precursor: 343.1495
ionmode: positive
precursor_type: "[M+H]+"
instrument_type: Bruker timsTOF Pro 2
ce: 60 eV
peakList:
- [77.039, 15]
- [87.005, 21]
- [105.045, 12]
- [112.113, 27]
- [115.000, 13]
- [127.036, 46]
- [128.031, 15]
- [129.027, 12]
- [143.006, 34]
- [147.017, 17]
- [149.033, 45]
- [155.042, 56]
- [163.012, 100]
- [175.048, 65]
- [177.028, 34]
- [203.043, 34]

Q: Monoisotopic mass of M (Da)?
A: 342.1416
Q: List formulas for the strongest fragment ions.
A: 175.048 C7H6F3N2+, 163.012 C5H2F3N2O+, 149.033 C5H4F3N2+
Q: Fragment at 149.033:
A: C5H4F3N2+
Q: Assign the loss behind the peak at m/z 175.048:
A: C7H12N4O
Q: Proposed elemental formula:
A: C14H17F3N6O
Q: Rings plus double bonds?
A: 8
Q: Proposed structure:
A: CC(NC(=O)c1cc(C(F)(F)F)nn1C1CC1)C(C)n1cncn1
Q: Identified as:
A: 1-cyclopropyl-N-[3-(1H-1,2,4-triazol-1-yl)butan-2-yl]-3-(trifluoromethyl)-1H-pyrazole-5-carboxamide
